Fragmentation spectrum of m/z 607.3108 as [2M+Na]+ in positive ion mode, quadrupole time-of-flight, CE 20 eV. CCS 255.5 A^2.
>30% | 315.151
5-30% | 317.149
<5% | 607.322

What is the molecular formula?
C16H24N2OS
